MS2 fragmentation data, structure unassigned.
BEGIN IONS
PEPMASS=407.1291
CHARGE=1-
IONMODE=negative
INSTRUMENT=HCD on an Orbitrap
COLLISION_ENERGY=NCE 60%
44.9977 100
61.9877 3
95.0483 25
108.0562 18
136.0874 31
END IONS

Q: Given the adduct [M+HCOO]-, what is the neutral mass? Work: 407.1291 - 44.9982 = 362.1309 Da.
Candidate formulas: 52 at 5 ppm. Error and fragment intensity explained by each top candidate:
C18H20ClFN4O -0.2 ppm, 100%
C11H22N8O2S2 +0.5 ppm, 100%
C13H17F3N6O3 -1.5 ppm, 100%
C16H16F2N6O2 +1.7 ppm, 100%
Tied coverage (C18H20ClFN4O / C11H22N8O2S2). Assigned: C18H20ClFN4O | -0.2 ppm | RDBE 10
Explained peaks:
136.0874 C7H10N3-, loss of C12H11ClFNO3
108.0562 C5H6N3-, loss of C14H15ClFNO3
95.0483 C4H5N3-, loss of C15H16ClFNO3
Everything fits Cc1nnc2n1CC(C(=O)NCC1(c3ccc(F)cc3Cl)CC1)CC2, a C18H20ClFN4O molecule.
